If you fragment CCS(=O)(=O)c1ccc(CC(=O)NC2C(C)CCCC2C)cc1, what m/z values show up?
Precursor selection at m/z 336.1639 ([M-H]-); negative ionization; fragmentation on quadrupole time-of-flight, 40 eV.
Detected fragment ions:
strong (>30%): 154.009 [C7H6O2S-]
medium (5-30%): 183.047 90.049 [C7H6-]
weak (<5%): 106.043 [C7H6O-] 153.057
